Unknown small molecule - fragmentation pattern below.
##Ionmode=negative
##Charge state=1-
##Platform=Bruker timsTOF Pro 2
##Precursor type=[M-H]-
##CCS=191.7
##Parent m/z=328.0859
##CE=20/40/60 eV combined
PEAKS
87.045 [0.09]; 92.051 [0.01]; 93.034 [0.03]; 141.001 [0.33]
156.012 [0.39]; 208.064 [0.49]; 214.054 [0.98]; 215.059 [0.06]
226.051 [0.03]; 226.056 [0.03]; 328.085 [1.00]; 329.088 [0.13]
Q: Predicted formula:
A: C14H19NO6S
Q: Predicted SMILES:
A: CC(COC1CCOC1)NS(=O)(=O)c1cccc(C(=O)O)c1
